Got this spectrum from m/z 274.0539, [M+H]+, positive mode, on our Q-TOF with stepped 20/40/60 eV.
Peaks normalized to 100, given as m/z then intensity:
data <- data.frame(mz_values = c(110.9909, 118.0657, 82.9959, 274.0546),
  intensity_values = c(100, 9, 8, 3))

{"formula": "C14H11NO3S", "smiles": "O=C(O)C1CN(C(=O)c2ccsc2)c2ccccc21"}
